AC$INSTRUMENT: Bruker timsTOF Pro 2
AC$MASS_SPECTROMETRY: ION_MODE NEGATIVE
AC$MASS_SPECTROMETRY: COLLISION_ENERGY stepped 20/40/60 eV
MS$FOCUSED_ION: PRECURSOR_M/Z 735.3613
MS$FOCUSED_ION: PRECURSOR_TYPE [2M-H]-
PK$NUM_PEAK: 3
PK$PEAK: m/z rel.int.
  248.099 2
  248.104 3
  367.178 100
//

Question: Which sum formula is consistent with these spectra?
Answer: C20H24N4O3
Question: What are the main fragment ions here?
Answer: 367.178 C20H23N4O3-
Question: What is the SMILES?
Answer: O=C(Nc1cc(C2CCOCC2)[nH]n1)C1CC(=O)N(Cc2ccccc2)C1
